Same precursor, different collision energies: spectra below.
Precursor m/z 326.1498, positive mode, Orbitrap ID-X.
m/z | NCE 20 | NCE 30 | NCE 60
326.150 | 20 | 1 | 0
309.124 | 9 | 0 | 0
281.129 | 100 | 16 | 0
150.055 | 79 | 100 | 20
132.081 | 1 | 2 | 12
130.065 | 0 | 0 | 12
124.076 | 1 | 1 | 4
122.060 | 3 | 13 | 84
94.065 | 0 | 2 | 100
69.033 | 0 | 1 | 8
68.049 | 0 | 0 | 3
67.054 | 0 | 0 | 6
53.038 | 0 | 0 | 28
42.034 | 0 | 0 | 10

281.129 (C17H17N2O2+) dominates at low energy and 94.065 (C6H8N+) at high energy.
1. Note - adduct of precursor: [M+H]+
2. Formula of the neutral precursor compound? C18H19N3O3
3. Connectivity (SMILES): Cc1nc(C2CC2)oc1C(=O)N1Cc2ccccc2CC1C(N)=O
